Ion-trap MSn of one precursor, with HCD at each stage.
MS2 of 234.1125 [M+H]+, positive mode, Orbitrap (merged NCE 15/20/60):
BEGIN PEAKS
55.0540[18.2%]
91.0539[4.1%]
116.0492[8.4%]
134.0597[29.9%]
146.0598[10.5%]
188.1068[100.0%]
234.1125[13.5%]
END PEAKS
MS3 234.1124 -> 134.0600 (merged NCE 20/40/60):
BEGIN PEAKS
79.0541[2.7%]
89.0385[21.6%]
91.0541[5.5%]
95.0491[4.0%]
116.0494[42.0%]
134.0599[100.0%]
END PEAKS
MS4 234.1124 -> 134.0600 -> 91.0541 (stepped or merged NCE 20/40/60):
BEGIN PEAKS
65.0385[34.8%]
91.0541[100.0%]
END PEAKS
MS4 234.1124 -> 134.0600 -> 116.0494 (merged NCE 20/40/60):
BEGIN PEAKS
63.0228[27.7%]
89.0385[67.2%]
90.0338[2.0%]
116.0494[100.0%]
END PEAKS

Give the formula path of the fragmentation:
C13H16NO3+ -(C5H8O2)-> C8H8NO+ -(CHNO)-> C7H7+
C13H16NO3+ -(C5H8O2)-> C8H8NO+ -(H2O)-> C8H6N+
- What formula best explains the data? C13H15NO3
- Which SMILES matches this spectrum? CC(C)C(C(=O)O)N1Cc2ccccc2C1=O
- Which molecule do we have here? (2R)-3-methyl-2-(1-oxo-2,3-dihydro-1H-isoindol-2-yl)butanoic acid
